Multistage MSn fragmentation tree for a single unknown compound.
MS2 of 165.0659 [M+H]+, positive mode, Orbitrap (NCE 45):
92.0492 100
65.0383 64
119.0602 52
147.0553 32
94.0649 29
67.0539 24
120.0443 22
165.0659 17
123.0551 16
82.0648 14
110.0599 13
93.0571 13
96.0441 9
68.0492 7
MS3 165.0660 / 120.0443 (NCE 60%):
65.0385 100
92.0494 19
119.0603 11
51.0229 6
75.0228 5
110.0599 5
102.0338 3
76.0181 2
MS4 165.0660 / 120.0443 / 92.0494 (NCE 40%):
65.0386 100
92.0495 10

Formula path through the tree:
C8H9N2O2+, minus CH3NO gives C7H6NO+, minus CO gives C6H6N+
Write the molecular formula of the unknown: C8H8N2O2. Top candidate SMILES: O=C(O)c1cncnc1C1CC1.
